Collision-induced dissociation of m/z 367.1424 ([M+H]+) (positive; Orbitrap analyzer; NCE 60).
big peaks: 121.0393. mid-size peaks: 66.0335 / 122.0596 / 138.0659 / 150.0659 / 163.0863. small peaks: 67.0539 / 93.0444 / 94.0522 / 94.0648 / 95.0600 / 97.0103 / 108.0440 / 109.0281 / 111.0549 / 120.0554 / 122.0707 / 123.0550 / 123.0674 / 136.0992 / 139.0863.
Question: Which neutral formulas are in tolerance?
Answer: C18H29Cl2FS (0.0 ppm), C17H23FN4S2 (+0.8 ppm), C19H19ClN6 (-2.3 ppm), C16H22N4O4S (-2.9 ppm), C14H16F2N8O2 (-3.6 ppm); 48 CHNOPSFCl formulas within 5 ppm
Question: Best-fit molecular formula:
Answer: C16H22N4O4S
Question: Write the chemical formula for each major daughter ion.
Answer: 163.0863 C9H11N2O+, 150.0659 C7H8N3O+, 122.0596 C7H8NO+, 121.0393 C6H5N2O+, 66.0335 C4H4N+
Question: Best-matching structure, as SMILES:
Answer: C(N)(=O)C1CCS(=O)(=O)C12CN(C(=O)c1ccc(NC(C)C)nc1)C2
